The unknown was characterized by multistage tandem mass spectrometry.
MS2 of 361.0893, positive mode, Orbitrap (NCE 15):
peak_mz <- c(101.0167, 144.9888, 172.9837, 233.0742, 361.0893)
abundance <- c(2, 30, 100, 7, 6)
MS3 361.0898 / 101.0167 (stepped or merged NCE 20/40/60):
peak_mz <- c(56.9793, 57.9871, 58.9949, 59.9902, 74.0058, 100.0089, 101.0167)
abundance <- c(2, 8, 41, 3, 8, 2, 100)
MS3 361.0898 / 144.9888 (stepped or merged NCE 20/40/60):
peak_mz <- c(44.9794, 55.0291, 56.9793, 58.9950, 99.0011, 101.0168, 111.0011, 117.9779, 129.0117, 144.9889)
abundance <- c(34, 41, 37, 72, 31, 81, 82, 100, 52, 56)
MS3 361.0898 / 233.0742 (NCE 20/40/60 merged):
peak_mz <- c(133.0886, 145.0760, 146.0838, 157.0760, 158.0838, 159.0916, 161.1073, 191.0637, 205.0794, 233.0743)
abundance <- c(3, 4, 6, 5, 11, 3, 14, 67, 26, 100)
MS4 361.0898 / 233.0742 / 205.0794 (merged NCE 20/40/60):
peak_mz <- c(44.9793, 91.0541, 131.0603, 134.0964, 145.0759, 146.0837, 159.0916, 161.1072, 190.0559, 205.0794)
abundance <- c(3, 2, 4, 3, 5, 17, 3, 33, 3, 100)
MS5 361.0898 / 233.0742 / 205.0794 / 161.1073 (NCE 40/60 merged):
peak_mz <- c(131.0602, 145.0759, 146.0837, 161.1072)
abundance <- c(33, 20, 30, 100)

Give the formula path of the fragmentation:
C15H17N6OS2+, minus C12H12N4OS gives C3H5N2S+
C15H17N6OS2+, minus C11H12N4O gives C4H5N2S2+
Precursor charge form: [M+H]+
Which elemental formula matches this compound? C15H16N6OS2
Can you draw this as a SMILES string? Cc1cc(C)c(-n2nnnc2SCC(=O)Nc2nccs2)c(C)c1
Putative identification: 2-[(1-Mesityl-1H-tetraazol-5-yl)sulfanyl]-N-(1,3-thiazol-2-yl)acetamide
